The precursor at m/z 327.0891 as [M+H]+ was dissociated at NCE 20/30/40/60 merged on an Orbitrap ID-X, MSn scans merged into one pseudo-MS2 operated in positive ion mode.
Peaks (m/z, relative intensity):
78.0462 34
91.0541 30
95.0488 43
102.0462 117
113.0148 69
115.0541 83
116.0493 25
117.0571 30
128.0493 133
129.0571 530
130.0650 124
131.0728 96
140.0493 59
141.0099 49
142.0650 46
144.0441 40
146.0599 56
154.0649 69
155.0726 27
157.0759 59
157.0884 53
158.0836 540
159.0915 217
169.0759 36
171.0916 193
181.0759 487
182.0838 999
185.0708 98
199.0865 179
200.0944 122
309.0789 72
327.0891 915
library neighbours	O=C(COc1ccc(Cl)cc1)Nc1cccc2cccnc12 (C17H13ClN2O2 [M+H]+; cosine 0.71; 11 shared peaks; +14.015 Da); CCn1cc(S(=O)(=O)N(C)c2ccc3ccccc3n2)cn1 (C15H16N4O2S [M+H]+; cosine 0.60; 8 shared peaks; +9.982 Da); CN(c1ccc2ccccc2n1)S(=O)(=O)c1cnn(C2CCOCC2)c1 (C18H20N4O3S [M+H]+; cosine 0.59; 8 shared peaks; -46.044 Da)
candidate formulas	C17H15N2O3P (-0.6 ppm), C18H15ClN2O2 (-1.2 ppm), C9H17F3O9 (-2.0 ppm), C13H15ClF4N2O (+2.8 ppm), C11H12ClFN8O (+3.6 ppm); 37 CHNOPSFCl formulas within 5 ppm
formula	C18H15ClN2O2
precursor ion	C18H16ClN2O2+
fragments	182.0838 C12H10N2+; 181.0759 C12H9N2+; 159.0915 C10H11N2+; 158.0836 C10H10N2+; 129.0571 C9H7N+
smiles	Cc1ccc2cccc(NC(=O)COc3ccccc3Cl)c2n1
name	2-(2-chlorophenoxy)-N-(2-methylquinolin-8-yl)acetamide
